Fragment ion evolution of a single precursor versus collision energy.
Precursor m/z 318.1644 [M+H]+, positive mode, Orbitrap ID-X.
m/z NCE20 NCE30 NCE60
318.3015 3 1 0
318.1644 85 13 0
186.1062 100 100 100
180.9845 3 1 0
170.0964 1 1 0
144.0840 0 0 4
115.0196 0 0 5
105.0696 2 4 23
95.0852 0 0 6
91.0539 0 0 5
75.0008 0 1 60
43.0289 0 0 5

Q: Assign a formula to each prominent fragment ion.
186.1062 C8H16N3S+, 105.0696 C8H9+
From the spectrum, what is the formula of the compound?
C17H23N3OS
Write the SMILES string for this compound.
CCCCCCc1nnc(NC(=O)CCc2ccccc2)s1
